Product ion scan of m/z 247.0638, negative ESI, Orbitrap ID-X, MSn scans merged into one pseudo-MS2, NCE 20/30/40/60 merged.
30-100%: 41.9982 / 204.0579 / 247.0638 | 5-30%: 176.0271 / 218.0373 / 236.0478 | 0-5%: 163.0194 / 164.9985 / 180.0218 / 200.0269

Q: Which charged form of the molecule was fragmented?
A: [M-H]-
Q: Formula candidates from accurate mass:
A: C11H9FN4O2 (+0.5 ppm), C13H13ClN2O (-2.3 ppm), C11H17FOS2 (+2.4 ppm), C10H16O5S (-3.1 ppm), C6H12F4N4S (-3.2 ppm); 11 CHNOPSFCl formulas within 5 ppm
Q: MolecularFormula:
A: C13H13ClN2O
Q: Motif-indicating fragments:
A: 41.9982 = cyanate
Q: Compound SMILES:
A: NC(=O)C1CCCc2c1[nH]c1ccc(Cl)cc21
